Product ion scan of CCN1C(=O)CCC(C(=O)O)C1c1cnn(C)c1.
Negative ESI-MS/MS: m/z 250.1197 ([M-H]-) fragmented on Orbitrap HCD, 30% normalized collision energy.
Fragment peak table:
57.034 | 5 C3H5O- / 58.029 | 4 C2H4NO- / 81.045 | 25 C4H5N2- / 86.061 | 33 C4H8NO- / 98.061 | 2 C5H8NO- / 104.050 | 3 C7H6N- / 106.066 | 7 C7H8N- / 107.037 | 2 C6H5NO- / 107.061 | 5 C6H7N2- / 112.076 | 100 C6H10NO- / 119.061 | 3 C7H7N2- / 122.061 | 6 C7H8NO- / 133.076 | 18 C8H9N2- / 135.092 | 20 C8H11N2- / 140.071 | 4 C7H10NO2- / 147.056 | 3 C8H7N2O- / 149.071 | 5 C8H9N2O- / 206.129 | 86 C11H16N3O- / 250.119 | 60 C12H16N3O3-
